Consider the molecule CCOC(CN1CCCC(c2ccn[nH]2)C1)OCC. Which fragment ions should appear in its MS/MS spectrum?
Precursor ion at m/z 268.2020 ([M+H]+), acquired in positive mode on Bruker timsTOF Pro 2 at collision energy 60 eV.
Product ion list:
Tall (>30%) | 81.0451, 112.0760
Medium (5-30%) | 80.0499, 84.0810, 89.0388, 93.0579, 94.0653, 95.0611, 107.0601, 119.0613, 121.0772, 135.0921, 164.1201
